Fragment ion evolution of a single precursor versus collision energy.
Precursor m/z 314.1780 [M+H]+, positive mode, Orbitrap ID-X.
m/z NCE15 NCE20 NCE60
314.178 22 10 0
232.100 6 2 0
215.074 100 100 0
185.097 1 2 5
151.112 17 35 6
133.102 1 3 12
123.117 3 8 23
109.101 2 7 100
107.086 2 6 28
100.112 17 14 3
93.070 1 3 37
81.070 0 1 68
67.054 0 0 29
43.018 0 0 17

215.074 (C10H15O3S+) dominates at low energy and 109.101 (C8H13+) at high energy.
Q: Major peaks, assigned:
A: 215.074 C10H15O3S+; 151.112 C10H15O+; 133.102 C10H13+; 123.117 C9H15+; 109.101 C8H13+; 107.086 C8H11+; 100.112 C6H14N+; 93.070 C7H9+
Q: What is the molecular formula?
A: C16H27NO3S
Q: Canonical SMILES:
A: CC1(C)C2CCC1(CS(=O)(=O)NC1CCCCC1)C(=O)C2
